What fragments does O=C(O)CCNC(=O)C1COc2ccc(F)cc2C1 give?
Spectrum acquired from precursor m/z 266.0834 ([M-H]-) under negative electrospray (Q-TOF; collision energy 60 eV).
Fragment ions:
High (30-100%): 151.056
Mid (5-30%): 124.033	135.026	125.042	149.041	103.055	133.047
Low (0-5%): 111.026	77.040
